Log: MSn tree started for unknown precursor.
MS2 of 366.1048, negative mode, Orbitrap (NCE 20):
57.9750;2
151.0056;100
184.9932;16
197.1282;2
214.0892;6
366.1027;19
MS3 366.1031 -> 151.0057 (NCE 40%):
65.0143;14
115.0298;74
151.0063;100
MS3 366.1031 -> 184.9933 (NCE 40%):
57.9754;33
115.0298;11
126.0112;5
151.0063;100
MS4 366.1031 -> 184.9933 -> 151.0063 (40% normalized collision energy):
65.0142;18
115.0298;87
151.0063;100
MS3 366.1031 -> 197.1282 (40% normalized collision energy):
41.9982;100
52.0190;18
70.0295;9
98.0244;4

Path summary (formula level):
C17H21ClN3O2S- -(C10H17NO2S)-> C7H4ClN2-
C17H21ClN3O2S- -(C10H15NO2)-> C7H6ClN2S- -(H2S)-> C7H4ClN2-
adduct: [M-H]-
formula: C17H22ClN3O2S
smiles: CCCCCCNC(=O)CC1SC(Nc2ccc(Cl)cc2)=NC1=O
